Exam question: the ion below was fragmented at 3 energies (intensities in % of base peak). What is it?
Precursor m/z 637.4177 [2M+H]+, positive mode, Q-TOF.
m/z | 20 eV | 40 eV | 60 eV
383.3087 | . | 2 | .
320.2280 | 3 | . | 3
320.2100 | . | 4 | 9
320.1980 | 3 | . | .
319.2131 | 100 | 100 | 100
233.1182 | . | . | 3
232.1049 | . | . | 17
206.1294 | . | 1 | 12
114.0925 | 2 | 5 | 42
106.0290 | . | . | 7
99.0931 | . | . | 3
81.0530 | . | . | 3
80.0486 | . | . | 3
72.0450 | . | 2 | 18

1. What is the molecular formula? C17H26N4O2
2. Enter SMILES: CCN(C(=O)N1CCCN(C(=O)c2ccncc2)CC1)C(C)C
